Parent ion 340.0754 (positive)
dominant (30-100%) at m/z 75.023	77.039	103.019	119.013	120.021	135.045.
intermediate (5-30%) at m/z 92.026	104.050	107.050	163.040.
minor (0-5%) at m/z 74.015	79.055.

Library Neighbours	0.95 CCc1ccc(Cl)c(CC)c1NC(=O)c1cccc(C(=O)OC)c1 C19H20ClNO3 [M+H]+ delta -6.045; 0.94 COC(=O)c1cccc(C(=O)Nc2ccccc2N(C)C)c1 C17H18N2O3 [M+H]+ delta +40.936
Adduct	[M+H]+
Neutral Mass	339.0678
Formula	C17H13N3O3S
Fragments	163.040 C9H7O3+, 135.045 C8H7O2+, 119.013 C7H3O2+, 107.050 C7H7O+, 104.050 C7H6N+, 103.019 C7H3O+, 77.039 C6H5+, 75.023 C6H3+
Diagnostic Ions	77.039 = phenyl
Rdbe	13
Smiles	COC(=O)c1cccc(C(=O)Nc2nnc(-c3ccccc3)s2)c1
Instrument	Bruker timsTOF Pro 2
Collision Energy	60 eV
Ccs	183.2
